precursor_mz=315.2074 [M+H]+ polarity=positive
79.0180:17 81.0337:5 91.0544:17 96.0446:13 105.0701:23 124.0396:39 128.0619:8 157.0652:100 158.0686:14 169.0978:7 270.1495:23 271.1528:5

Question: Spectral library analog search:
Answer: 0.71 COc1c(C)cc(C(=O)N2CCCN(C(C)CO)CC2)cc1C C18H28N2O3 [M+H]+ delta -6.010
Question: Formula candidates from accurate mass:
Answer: C14H29F3N2S (-0.7 ppm), C19H26N2O2 (+2.2 ppm), C14H27ClN6 (+4.9 ppm), C14H26F4N2O (+6.4 ppm), C14H24F2N6 (-9.3 ppm); 18 CHNOPSFCl formulas within 10 ppm
Question: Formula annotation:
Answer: C19H26N2O2
Question: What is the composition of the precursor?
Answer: C19H27N2O2+
Question: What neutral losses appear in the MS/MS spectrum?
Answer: C2H7N (dimethylamine or ethylamine) to 270.1495
Question: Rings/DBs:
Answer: 8
Question: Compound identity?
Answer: 5-[(dimethylamino)methyl]-N-(2-phenylpentan-2-yl)furan-2-carboxamide
Question: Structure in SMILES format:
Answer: CCCC(C)(NC(=O)c1ccc(CN(C)C)o1)c1ccccc1
Question: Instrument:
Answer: Bruker timsTOF Pro 2
Question: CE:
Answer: 20/40/60 eV combined
Question: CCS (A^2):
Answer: 184.1
